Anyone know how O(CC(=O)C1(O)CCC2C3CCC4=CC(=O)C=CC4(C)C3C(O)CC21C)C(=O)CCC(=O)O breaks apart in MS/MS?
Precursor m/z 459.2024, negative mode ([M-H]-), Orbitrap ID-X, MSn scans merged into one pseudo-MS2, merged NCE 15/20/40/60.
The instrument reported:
strong (>30%): 329.1746 [C20H25O4-]
medium (5-30%): 125.0606 [C7H9O2-] 172.0525 [C11H8O2-] 187.0759 [C12H11O2-] 280.1094 [C18H16O3-] 295.1329 [C19H19O3-] 327.1590 [C20H23O4-] 359.1855 [C21H27O5-]
weak (<5%): 107.0501 [C7H7O-] 121.0657 [C8H9O-] 159.0448 [C10H7O2-] 171.0447
